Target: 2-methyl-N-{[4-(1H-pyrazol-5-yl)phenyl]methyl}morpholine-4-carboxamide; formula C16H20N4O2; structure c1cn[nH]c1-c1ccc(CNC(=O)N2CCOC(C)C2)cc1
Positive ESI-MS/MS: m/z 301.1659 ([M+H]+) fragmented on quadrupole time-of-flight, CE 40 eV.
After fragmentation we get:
m/e = 157.076; 128.064; 145.076; 102.091; 127.054; 70.029
rel. int. = 1000; 164; 107; 77; 59; 26
